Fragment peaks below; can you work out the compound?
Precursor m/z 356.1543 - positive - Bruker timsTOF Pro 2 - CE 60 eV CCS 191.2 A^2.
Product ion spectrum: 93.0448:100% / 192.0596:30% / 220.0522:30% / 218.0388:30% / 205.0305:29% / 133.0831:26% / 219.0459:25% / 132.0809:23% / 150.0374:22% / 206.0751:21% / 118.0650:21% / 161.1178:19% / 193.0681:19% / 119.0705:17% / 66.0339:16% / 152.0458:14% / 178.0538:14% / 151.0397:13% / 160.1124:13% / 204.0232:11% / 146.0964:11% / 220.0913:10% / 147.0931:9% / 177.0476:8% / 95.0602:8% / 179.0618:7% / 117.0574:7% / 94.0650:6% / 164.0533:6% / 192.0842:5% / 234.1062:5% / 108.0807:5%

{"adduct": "[M+H]+", "neutral_mass": "355.1467", "precursor_ion": "C18H22N5OS+", "fragments": "219.0459 C10H9N3OS+; 218.0388 C10H8N3OS+; 206.0751 C10H12N3S+; 192.0596 C9H10N3S+; 93.0448 C5H5N2+", "formula": "C18H21N5OS", "rdbe": "11", "groups": "amide; thiazole", "smiles": "CCCn1c(C)cc(-c2csc(NC(=O)c3cnc(C)cn3)n2)c1C"}
